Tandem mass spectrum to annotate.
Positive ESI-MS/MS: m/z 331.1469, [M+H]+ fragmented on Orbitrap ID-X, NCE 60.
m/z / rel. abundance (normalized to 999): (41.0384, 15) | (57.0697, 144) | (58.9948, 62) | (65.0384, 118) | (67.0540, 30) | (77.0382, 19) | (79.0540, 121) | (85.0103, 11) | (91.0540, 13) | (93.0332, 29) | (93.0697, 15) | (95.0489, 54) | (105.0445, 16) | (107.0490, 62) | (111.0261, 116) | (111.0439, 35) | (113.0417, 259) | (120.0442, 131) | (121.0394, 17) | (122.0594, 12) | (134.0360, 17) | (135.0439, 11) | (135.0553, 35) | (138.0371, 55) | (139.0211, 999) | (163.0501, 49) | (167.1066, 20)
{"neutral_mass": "330.1402", "precursor_ion": "C18H23N2O2S+", "fragments": "139.0211 C7H7OS+; 120.0442 C7H6NO+; 113.0417 C6H9S+; 79.0540 C6H7+; 57.0697 C4H9+", "diagnostic_ions": "57.0697 = butyl cation", "formula": "C18H22N2O2S", "rdbe": "9", "groups": "amide; benzene ring; thiophene", "smiles": "CCCCOc1cccc(C=NNC(=O)c2csc(C)c2C)c1"}
